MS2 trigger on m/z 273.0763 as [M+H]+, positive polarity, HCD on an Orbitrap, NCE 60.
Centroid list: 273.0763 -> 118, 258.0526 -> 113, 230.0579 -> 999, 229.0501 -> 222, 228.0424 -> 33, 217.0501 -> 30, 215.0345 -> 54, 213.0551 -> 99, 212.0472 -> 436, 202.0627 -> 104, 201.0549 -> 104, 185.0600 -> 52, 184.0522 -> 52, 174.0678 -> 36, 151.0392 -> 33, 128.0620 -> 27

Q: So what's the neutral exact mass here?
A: 272.0685
Q: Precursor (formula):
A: C15H13O5+
Q: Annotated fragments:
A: 258.0526 C14H10O5+; 230.0579 C13H10O4+; 229.0501 C13H9O4+; 215.0345 C12H7O4+; 213.0551 C13H9O3+; 212.0472 C13H8O3+; 201.0549 C12H9O3+; 184.0522 C12H8O2+
Q: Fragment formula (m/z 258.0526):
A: C14H10O5+
Q: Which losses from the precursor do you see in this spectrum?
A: CH3 (a methyl radical) to 258.0526
Q: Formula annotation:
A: C15H12O5
Q: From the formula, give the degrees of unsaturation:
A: 10
Q: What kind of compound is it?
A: 1-benzopyrans
Q: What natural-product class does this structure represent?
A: Polyketides > Xanthones
Q: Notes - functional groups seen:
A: phenol, methoxy, benzene ring
Q: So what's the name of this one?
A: Griseoxanthone C
Q: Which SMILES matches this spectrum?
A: Cc1cc(O)cc2oc3cc(OC)cc(O)c3c(=O)c12
